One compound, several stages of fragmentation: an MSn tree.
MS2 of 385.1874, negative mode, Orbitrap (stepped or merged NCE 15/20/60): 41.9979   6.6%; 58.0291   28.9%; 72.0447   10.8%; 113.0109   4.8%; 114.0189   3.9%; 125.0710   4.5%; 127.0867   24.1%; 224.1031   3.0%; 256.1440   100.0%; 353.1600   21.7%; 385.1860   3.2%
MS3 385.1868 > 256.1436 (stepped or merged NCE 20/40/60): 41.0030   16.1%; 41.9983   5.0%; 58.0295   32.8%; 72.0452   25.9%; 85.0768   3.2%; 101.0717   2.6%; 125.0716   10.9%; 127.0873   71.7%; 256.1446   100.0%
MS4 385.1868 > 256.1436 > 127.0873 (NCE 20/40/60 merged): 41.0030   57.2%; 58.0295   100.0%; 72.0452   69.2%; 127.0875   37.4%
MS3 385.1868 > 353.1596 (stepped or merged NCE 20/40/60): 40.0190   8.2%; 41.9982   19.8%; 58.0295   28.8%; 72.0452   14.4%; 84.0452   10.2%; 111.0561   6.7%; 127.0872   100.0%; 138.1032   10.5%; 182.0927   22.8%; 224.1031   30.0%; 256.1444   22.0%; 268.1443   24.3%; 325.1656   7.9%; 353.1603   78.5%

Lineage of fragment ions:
C20H25N4O4- -(C5H7NO3)-> C15H18N3O- -(C9H7N)-> C6H11N2O-
C20H25N4O4- -(CH4O)-> C19H21N4O3-
1. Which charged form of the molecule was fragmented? [M-H]-
2. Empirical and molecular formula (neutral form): C20H26N4O4
3. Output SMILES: COC(=O)C(C)NC(=O)N1CCN(C(=O)CCc2c[nH]c3ccccc23)CC1
